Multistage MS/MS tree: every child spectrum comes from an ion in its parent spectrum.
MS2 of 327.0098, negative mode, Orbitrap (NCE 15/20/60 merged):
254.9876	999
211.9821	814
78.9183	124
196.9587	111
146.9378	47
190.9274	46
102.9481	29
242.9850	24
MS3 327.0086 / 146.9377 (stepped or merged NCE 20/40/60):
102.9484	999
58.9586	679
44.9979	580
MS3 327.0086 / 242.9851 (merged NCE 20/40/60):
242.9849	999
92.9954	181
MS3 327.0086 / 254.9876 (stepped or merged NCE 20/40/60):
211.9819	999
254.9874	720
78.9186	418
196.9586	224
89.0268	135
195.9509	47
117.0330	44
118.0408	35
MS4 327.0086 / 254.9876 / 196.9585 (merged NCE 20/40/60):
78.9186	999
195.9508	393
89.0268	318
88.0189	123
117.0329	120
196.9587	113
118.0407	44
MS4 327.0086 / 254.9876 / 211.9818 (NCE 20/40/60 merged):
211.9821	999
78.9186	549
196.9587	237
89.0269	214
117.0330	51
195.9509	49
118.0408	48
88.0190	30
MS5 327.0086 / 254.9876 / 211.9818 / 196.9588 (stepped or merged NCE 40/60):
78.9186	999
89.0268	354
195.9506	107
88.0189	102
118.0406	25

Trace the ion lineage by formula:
C11H12BrN4O3-, minus C3H4O2 gives C8H8BrN4O-, minus CHNO gives C7H7BrN3-, minus CH3 gives C6H4BrN3-
Which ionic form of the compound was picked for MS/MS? [M-H]-
Which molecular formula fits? C11H13BrN4O3
Best-matching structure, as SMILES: CC(C)c1nn2cnn(CCC(=O)O)c(=O)c2c1Br
Any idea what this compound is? 3-[3-bromo-4-oxo-2-(propan-2-yl)pyrazolo[1,5-d][1,2,4]triazin-5(4H)-yl]propanoic acid
